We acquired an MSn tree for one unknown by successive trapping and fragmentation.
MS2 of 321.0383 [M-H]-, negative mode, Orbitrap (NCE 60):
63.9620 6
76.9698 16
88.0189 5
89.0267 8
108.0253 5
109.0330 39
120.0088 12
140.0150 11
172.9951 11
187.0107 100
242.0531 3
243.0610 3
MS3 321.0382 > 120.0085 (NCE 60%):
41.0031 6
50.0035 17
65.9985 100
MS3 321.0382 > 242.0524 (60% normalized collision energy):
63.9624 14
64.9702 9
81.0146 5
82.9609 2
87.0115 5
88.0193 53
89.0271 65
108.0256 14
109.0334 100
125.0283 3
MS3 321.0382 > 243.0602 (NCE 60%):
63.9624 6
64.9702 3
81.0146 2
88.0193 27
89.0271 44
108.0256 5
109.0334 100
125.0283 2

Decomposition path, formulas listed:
C11H14FN2O4S2- -(CH3O2S)-> C10H11FN2O2S-
C11H14FN2O4S2- -(CH2O2S)-> C10H12FN2O2S-
FORMULA	C11H15FN2O4S2
SMILES	CS(=O)(=O)Nc1ccc(S(=O)(=O)N2CCCC2)c(F)c1
